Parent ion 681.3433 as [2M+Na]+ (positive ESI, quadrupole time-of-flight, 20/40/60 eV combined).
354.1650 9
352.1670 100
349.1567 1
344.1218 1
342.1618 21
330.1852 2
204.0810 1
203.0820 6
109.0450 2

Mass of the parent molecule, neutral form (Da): 329.1773. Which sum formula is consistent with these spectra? C15H27N3O3S. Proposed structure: C#CC(NC(=O)NC1CCN(S(=O)(=O)C(C)C)CC1)C(C)C.
